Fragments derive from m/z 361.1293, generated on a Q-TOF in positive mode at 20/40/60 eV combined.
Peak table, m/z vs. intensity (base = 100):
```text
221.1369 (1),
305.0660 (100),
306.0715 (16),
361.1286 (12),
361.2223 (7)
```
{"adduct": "[M+Na]+", "formula": "C17H23ClN2O3", "fragments": "305.0660 C13H15ClN2NaO3+", "neutral_losses": "C4H8 (butene) to 305.0660", "smiles": "Cn1cc(Cl)cc1C(=O)N1C2CCC1C(C(=O)OC(C)(C)C)C2"}
